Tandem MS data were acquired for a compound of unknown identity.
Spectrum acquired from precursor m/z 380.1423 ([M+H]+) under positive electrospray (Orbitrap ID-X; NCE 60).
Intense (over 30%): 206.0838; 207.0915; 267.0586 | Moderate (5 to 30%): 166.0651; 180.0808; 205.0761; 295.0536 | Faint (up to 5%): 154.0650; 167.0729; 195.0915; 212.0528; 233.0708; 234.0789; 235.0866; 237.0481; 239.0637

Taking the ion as [M+H]+, the neutral mass is 380.1423 - 1.0073 = 379.1350 Da.
Exam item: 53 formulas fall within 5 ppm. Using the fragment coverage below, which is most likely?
C11H19F2N9O2S -0.1 ppm, 99%
C21H21N3O2S -1.1 ppm, 100%
C14H18FN9OS +2.9 ppm, 98%
Tie-break: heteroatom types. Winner C21H21N3O2S (-1.1 ppm, RDBE 13); runner-up C11H19F2N9O2S needs more element kinds.
Key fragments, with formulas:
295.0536 C16H11N2O2S+, loss of C5H11N
267.0586 C15H11N2OS+, loss of C6H11NO
239.0637 C14H11N2S+, loss of C7H11NO2
237.0481 C14H9N2S+, loss of C7H13NO2
205.0761 C14H9N2+, loss of C7H13NO2S
Substructures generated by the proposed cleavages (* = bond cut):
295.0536 *C(=O)CSc1nccn(-c2cccc3ccccc23)c1=O
267.0586 *CSc1nccn(-c2cccc3ccccc23)c1=O
Final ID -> O=C(CSc1nccn(-c2cccc3ccccc23)c1=O)NC1CCCC1 | C21H21N3O2S
